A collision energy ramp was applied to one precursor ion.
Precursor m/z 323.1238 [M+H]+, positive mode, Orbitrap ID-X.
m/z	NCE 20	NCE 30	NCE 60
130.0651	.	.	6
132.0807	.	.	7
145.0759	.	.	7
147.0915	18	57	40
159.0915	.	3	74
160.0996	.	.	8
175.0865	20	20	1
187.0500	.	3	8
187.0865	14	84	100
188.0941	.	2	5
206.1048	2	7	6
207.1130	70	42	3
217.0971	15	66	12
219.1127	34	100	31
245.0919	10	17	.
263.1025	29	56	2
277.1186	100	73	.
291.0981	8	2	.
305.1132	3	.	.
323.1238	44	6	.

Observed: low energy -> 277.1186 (C14H17N2O4+) base peak; high energy -> 187.0865 (C11H11N2O+) base peak.
{"formula": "C15H18N2O6", "smiles": "C1Cc2cc(NC(=O)COCC(=O)O)ccc2N(C(=O)OC)C1"}
